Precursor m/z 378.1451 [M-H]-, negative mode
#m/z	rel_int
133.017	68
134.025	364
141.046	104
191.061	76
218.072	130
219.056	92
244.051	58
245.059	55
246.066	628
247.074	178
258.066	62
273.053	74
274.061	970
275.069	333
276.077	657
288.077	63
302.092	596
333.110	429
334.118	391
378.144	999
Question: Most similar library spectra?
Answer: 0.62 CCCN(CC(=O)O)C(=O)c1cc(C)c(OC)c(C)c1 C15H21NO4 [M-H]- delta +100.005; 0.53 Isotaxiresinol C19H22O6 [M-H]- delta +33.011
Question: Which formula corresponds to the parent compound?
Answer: C21H21N3O4
Question: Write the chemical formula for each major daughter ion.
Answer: 276.077 C16H10N3O2-; 274.061 C16H8N3O2-; 246.066 C15H8N3O-
Question: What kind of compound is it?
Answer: Benzodiazines
Question: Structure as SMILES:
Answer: C#Cc1cccc(Nc2ncnc3cc(OCCOC)c(OCCO)cc23)c1
Question: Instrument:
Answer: Orbitrap ID-X, MSn scans merged into one pseudo-MS2
Question: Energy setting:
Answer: stepped or merged NCE 20/30/40/60
